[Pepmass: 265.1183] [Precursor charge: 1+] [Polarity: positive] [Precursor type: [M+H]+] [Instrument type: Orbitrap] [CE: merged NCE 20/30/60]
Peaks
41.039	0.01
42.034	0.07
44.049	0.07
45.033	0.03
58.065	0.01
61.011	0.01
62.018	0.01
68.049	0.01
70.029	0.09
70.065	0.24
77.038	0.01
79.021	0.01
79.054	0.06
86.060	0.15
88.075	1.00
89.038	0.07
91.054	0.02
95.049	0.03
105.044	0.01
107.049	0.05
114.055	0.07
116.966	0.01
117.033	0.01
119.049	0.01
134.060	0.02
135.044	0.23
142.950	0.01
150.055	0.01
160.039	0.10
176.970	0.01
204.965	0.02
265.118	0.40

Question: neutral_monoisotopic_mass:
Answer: 264.1110
Question: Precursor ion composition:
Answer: C13H17N2O4+
Question: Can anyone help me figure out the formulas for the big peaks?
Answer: 160.039 C9H6NO2+, 135.044 C8H7O2+, 88.075 C4H10NO+, 86.060 C4H8NO+, 70.065 C4H8N+
Question: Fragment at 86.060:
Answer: C4H8NO+
Question: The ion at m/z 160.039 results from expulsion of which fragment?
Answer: C4H11NO2
Question: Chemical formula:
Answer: C13H16N2O4
Question: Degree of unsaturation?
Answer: 7
Question: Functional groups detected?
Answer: carboxylic acid; urea; benzene ring; morpholine
Question: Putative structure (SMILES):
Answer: O=C(O)c1cccc(CNC(=O)N2CCOCC2)c1
